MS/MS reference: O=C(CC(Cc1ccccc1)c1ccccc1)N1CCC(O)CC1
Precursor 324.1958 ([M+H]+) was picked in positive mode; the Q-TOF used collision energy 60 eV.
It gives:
<masses>77.0391 84.0807 103.0547 165.0706 166.0783 178.0783 179.0864 181.1020</masses>
<heights>19 13 96 100 94 19 26 17</heights>
CCS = 178.3
